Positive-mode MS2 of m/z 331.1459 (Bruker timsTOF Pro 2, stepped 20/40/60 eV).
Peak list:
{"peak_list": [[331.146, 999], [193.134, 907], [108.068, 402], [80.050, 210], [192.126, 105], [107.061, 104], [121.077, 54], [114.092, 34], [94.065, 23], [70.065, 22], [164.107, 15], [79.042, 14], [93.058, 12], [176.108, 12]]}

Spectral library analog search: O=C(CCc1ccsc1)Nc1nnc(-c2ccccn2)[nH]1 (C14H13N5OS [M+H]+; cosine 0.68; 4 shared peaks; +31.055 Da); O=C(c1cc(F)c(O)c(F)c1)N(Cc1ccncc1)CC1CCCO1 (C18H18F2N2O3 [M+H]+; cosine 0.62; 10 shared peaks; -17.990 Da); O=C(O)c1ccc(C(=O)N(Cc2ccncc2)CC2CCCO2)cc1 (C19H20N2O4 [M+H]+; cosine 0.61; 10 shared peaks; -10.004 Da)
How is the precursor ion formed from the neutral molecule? [M+H]+
Exact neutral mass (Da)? 330.1380
Candidate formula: C18H19FN2O3
Which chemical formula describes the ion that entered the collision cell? C18H20FN2O3+
Can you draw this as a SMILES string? c1ccc(O)c(C(=O)N(Cc2ccncc2)CC2CCCO2)c1F
